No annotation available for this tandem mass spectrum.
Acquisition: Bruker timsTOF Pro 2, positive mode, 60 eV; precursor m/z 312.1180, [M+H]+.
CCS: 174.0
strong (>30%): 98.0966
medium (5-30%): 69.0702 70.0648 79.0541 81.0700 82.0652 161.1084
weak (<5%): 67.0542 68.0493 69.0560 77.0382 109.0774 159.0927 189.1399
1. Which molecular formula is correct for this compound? C14H18FN3O2S
2. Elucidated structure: CN(C1CCCNCC1)S(=O)(=O)c1cc(F)cc(C#N)c1
